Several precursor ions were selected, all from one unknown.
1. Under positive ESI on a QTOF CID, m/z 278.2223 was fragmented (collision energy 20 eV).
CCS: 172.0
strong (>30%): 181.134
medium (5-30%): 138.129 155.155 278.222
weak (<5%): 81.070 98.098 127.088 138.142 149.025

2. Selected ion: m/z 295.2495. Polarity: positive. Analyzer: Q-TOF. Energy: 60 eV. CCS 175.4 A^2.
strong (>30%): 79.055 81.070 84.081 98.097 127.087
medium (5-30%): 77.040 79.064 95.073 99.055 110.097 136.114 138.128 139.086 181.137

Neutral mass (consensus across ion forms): 294.2416 from 278.2223 as [M+H-NH3]+, 294.2422 from 295.2495 as [M+H]+
Molecular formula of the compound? C16H30N4O. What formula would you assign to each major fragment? from the [M+H-NH3]+ precursor, 181.134 C10H17N2O+; 155.155 C9H19N2+; 138.129 C9H16N+. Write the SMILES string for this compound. NC1CCCCC1NC(=O)NC1CCN(CC2CC2)CC1.
